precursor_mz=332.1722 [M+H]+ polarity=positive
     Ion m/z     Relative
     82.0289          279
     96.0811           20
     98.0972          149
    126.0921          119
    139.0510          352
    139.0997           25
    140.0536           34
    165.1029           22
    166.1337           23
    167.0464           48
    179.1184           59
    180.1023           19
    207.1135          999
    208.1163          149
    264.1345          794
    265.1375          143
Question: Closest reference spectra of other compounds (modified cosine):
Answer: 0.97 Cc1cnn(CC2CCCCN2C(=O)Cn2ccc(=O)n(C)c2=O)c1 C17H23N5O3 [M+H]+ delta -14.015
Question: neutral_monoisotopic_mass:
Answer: 331.1644
Question: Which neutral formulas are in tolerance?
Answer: C16H21N5O3 (+1.5 ppm), C10H22N9O2P (+4.6 ppm), C16H21F4N3 (-6.8 ppm); 35 CHNOPSFCl formulas within 10 ppm
Question: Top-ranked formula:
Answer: C16H21N5O3
Question: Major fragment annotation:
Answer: 264.1345 C13H18N3O3+, 139.0510 C6H7N2O2+, 82.0289 C4H4NO+
Question: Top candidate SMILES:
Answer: Cn1c(=O)ccn(CC(=O)N2CCCCC2Cn2cccn2)c1=O
Question: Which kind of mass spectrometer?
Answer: Bruker timsTOF Pro 2
Question: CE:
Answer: 40 eV
Question: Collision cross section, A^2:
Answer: 173.3
